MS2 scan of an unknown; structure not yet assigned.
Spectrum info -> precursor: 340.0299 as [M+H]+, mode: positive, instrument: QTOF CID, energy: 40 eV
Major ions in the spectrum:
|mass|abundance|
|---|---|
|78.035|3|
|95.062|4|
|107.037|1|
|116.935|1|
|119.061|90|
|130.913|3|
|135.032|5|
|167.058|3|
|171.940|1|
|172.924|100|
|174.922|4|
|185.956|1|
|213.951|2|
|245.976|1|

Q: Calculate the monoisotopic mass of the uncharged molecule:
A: 339.0219
Q: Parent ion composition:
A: C13H15BrN3O3+
Q: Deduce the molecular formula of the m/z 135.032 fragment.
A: C7H5NO2+
Q: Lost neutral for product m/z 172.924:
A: C8H13N3O
Q: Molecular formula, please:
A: C13H14BrN3O3
Q: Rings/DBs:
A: 8
Q: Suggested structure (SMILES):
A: COC1CC(c2ncc[nH]2)N(C(=O)c2ccoc2Br)C1
